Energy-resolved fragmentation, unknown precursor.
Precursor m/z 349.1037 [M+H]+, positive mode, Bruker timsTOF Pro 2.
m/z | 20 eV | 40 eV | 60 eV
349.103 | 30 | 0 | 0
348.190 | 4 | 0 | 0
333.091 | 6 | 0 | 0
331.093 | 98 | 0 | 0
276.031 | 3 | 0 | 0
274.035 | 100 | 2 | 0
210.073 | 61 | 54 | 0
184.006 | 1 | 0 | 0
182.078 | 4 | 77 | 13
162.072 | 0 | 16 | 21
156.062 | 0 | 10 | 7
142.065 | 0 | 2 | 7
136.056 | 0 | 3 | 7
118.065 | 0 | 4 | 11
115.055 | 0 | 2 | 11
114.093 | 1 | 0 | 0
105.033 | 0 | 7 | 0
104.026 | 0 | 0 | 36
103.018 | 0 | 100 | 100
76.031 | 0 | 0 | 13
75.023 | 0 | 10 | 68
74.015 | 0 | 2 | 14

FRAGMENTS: 331.093 C14H17F2N2O3S+, 274.035 C11H10F2NO3S+, 210.073 C11H10F2NO+, 182.078 C10H10F2N+, 118.065 C8H8N+, 104.026 C7H4O+, 76.031 C6H4+, 75.023 C6H3+
FORMULA: C14H18F2N2O4S
SMILES: CC(O)CNS(=O)(=O)c1ccc(C(=O)N2CC(F)C(F)C2)cc1
